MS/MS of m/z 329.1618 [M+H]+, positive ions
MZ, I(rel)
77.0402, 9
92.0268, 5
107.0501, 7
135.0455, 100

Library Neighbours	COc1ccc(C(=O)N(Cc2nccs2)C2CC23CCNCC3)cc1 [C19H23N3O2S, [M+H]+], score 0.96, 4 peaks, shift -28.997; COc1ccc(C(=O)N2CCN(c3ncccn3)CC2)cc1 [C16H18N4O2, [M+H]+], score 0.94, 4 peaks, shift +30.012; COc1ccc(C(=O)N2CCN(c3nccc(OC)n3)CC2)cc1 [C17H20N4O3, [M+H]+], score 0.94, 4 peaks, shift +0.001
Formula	C17H20N4O3
Smiles	CCc1ncncc1C(=O)NCCNC(=O)c1ccc(OC)cc1
Instrument	Bruker timsTOF Pro 2
Collision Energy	stepped 20/40/60 eV
Ccs	184.7
